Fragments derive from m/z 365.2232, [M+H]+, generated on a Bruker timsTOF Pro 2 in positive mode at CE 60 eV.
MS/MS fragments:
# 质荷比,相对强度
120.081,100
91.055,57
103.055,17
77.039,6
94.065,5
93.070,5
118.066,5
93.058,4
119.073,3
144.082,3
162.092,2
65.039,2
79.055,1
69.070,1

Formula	C23H28N2O2
Smiles	CC(=O)Nc1cccc(C(C)N(Cc2ccccc2)C(=O)C2CCCC2)c1
